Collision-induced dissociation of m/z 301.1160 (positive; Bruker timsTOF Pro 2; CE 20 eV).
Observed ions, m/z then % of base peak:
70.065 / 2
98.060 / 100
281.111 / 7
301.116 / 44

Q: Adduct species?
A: [M+H]+
Q: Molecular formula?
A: C14H15F3N2O2
Q: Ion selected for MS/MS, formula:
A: C14H16F3N2O2+
Q: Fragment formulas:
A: 281.111 C14H15F2N2O2+; 98.060 C5H8NO+
Q: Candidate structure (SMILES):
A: Cc1c(NC(=O)C2CCCC(=O)N2)cccc1C(F)(F)F
